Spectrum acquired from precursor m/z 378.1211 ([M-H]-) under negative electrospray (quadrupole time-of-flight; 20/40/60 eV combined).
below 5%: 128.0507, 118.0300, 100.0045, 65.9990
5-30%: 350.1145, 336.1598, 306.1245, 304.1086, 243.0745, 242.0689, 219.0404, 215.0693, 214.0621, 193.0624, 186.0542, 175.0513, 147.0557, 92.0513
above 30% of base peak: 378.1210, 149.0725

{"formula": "C19H17N5O4", "fragments": "193.0624 C9H9N2O3-; 149.0725 C8H9N2O-; 92.0513 C6H6N-", "name": "2-{[4-(1-benzyl-1H-1,2,3-triazole-4-amido)phenyl]formamido}acetic acid", "smiles": "O=C(O)CNC(=O)c1ccc(NC(=O)c2cn(Cc3ccccc3)nn2)cc1"}
